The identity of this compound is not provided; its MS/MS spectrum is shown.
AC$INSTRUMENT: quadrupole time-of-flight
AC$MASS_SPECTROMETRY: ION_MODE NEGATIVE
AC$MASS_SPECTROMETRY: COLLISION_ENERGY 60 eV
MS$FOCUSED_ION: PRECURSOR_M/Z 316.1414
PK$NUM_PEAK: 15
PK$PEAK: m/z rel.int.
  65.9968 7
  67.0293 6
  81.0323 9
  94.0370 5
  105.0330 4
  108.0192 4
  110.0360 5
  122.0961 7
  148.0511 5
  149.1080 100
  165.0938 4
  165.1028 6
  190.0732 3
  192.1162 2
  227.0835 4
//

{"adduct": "[M-H]-", "formula": "C15H19N5O3", "name": "2-[3-(1-cyclohexyl-1H-pyrazole-4-amido)-1H-pyrazol-1-yl]acetic acid", "smiles": "O=C(O)Cn1ccc(NC(=O)c2cnn(C3CCCCC3)c2)n1"}
